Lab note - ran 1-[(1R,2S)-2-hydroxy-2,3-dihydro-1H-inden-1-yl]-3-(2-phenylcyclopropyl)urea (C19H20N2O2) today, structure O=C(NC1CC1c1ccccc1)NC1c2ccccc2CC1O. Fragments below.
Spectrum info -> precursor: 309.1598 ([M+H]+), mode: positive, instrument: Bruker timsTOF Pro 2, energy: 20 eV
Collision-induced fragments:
Large [30-100%]	133.065	134.097
Medium [5-30%]	91.055	117.070	150.092	177.103
Small [0-5%]	73.039
